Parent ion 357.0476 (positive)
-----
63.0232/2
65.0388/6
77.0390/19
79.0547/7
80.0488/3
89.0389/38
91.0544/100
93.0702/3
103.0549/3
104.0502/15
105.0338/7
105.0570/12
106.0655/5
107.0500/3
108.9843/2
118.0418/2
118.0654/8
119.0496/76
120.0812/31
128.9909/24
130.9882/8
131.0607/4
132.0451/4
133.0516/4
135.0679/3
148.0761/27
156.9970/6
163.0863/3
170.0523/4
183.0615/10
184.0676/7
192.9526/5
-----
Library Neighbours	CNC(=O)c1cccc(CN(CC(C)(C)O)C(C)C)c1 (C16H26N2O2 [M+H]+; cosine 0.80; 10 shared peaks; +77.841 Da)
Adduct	[M+H]+
Neutral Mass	356.0398
Candidate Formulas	C23H10ClFO (-0.3 ppm), C15H14ClFN2O3S (+1.6 ppm), C12H18Cl2F4OS (+3.3 ppm), C9H17N4O5PS2 (+7.1 ppm), C9H12F3N6O2PS (-8.1 ppm); 161 CHNOPSFCl formulas within 10 ppm
Formula	C15H14ClFN2O3S
Fragments	119.0496 C8H7O+; 91.0544 C7H7+; 89.0389 C7H5+
Diagnostic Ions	105.0338 = benzoyl; 91.0544 = benzyl/tropylium; 77.0390 = phenyl
Smiles	CNC(=O)c1cccc(CNS(=O)(=O)c2cccc(Cl)c2F)c1
Instrument	Bruker timsTOF Pro 2
Collision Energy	60 eV
Ccs	177.1
